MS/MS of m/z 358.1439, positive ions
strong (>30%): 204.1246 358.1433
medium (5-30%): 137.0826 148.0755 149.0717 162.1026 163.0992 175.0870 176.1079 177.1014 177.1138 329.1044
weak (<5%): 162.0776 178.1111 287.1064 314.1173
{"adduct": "[M+H]+", "candidate_formulas": "C18H20ClN5O (+2.8 ppm), C14H26F2NO3PS (+7.6 ppm), C14H22F3NO6 (-9.2 ppm); 71 CHNOPSFCl formulas within 10 ppm", "formula": "C18H20ClN5O", "smiles": "CCCc1cc(N2CCOC(c3cccc(Cl)c3)C2)n2ncnc2n1", "instrument": "Bruker timsTOF Pro 2", "collision_energy": "40 eV", "ccs": "186.8"}
